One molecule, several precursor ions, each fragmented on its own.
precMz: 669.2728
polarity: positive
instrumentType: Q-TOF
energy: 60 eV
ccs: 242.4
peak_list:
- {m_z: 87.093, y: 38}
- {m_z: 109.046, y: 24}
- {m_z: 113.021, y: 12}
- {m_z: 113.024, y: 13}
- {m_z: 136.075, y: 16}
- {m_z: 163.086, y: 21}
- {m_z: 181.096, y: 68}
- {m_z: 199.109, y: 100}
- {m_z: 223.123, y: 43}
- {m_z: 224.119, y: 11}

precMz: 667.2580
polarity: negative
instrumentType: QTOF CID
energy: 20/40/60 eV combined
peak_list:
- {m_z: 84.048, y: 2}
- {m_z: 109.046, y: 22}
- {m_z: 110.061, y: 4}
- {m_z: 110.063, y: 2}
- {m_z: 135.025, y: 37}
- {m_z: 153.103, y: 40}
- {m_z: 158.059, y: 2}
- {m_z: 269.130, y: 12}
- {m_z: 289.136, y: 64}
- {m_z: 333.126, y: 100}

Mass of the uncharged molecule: 334.1328 from 669.2728 as [2M+H]+; 334.1326 from 667.2580 as [2M-H]-.
{"formula": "C17H19FN2O4", "fragments": "from the [2M+H]+ precursor, 223.123 C15H15N2+; 181.096 C9H13N2O2+; 163.086 C9H11N2O+; 136.075 C8H10NO+; 87.093 C4H11N2+", "smiles": "C(=O)(Cc1ccccc1F)N1CCN(C(=O)C2(C(=O)O)CC2)CC1"}
